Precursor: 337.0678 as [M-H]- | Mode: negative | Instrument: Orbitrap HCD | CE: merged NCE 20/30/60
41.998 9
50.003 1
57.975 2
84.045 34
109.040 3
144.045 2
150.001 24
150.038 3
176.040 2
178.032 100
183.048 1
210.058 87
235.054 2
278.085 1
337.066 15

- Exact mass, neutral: 338.0759
- So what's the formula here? C15H18N2O3S2
- Interpreted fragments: 210.058 C10H12NO2S-; 178.032 C9H8NOS-; 150.038 C8H8NS-; 150.001 C7H4NOS-; 84.045 C4H6NO-; 41.998 CNO-
- Propose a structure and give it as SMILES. COC(=O)c1c(NC(=S)NC(=O)C2CC2)sc2c1CCCC2
